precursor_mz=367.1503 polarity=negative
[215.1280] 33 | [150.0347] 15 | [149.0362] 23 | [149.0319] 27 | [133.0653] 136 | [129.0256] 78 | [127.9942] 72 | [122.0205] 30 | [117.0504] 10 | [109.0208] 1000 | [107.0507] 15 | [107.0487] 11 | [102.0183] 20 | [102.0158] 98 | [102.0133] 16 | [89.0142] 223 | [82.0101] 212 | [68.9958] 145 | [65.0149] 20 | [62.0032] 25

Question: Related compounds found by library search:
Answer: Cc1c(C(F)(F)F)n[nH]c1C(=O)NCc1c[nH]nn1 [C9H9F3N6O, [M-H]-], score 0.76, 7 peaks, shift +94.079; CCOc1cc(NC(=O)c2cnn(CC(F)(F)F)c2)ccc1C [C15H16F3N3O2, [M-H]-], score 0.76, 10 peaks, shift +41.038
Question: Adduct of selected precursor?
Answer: [M-H]-
Question: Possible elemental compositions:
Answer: C16H19F3N6O (+0.9 ppm), C18H25FN2O3S (+1.6 ppm), C17H24N2O7 (-2.1 ppm), C17H27ClF2O4 (+2.7 ppm), C17H33ClO2S2 (-9.4 ppm); 82 CHNOPSFCl formulas within 10 ppm
Question: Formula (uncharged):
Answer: C16H19F3N6O
Question: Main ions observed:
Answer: 129.0256 C5H3F2N2-; 109.0208 C5H2FN2-; 89.0142 C5HN2-; 68.9958 CF3-
Question: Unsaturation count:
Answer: 9
Question: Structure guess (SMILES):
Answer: CN1CCN(c2ccc(NC(=O)c3cnn(CC(F)(F)F)c3)cn2)CC1
Question: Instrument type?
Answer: Bruker timsTOF Pro 2
Question: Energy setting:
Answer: 60 eV
Question: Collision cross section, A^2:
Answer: 195.4
